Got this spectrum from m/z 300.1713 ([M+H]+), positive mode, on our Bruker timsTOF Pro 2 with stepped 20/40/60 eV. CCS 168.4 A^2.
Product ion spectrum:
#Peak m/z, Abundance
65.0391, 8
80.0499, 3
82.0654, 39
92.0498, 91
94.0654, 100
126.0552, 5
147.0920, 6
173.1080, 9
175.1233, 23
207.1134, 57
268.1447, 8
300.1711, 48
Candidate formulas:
C11H27Cl2N5 (-1.1 ppm), C17H21N3O2 (+2.2 ppm), C14H25ClF3N (+4.2 ppm), C12H27FNO4P (-7.2 ppm); 22 CHNOPSFCl formulas within 10 ppm
State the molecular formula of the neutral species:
C17H21N3O2
Annotated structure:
COC(=O)c1cccn1C1CCN(Cc2cccnc2)CC1
